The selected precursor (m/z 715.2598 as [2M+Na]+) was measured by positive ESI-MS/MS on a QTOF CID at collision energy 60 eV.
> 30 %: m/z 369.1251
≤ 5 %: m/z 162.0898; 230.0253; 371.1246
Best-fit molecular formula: C18H22N2O3S. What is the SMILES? O=C(O)CCC1CCCCN1C(=O)CCc1nc2ccccc2s1.
